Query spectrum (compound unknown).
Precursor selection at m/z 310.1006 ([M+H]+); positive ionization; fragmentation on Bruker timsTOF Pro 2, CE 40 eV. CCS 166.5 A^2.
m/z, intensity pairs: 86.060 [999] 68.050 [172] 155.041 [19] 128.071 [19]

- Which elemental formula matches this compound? C14H13F2N3O3
- Structure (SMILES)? CC(=O)N1CC(O)CC1c1nc(-c2ccc(F)c(F)c2)no1
